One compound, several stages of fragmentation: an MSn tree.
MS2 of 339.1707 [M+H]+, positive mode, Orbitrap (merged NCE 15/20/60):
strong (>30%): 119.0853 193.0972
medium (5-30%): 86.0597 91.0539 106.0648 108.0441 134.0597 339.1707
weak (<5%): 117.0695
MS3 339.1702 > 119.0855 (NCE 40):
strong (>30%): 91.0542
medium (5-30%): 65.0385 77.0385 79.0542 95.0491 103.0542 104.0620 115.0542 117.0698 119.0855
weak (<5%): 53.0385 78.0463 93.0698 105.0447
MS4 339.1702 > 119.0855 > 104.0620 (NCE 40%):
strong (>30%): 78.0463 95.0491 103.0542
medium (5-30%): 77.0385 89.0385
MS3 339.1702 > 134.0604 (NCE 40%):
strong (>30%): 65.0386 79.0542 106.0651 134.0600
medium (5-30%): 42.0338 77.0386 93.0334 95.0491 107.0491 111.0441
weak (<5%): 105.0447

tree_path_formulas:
C20H23N2O3+ -(C11H12N2O3)-> C9H11+ -(CH3)-> C8H8+
C20H23N2O3+ -(C12H15NO2)-> C8H8NO+
Composition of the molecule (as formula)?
C20H22N2O3
Elucidated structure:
C(C(=O)N1CC(C(=O)NC)Oc2ccccc21)c1cc(C)ccc1C
